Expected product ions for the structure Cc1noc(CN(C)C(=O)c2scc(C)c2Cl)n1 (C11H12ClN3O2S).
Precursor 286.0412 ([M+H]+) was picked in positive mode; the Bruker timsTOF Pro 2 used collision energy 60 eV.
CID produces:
30-100%: 87.0000,158.9673
5-30%: 78.9408,94.9957,96.0033,130.9726
